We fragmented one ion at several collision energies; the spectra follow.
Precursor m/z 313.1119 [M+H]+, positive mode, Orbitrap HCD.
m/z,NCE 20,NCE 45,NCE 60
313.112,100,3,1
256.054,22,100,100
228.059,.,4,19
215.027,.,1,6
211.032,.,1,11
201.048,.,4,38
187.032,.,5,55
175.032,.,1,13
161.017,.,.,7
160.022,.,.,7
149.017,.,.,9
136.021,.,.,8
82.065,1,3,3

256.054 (C13H10N3OS+) becomes the base peak at high energy, while 313.112 (C16H17N4OS+) holds that role at low energy.
fragments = 256.054 C13H10N3OS+
formula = C16H16N4OS
smiles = CC(=NC1CC1)c1c(C)[nH]n(-c2nc3ccccc3s2)c1=O
